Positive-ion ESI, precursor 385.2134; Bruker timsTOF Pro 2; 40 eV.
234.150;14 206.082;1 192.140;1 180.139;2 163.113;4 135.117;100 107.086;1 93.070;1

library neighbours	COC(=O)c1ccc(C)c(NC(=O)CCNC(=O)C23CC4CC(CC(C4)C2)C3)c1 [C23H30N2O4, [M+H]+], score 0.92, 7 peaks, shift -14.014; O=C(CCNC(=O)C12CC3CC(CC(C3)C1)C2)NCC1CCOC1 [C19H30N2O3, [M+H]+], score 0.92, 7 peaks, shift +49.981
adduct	[M+H]+
neutral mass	384.2049
formula	C22H28N2O4
smiles	COC(=O)c1cccc(NC(=O)CCNC(=O)C23CC4CC(CC(C4)C2)C3)c1
